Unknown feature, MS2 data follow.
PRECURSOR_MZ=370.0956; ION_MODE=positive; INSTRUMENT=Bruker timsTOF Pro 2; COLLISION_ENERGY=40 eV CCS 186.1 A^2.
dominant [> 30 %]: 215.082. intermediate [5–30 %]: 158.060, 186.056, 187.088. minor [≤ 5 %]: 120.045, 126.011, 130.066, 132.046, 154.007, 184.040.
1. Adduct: [M+H]+
2. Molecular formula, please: C19H16ClN3O3
3. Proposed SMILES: CN1C(=O)c2ccccc2N2C(=O)CCC12C(=O)Nc1ccc(Cl)cc1
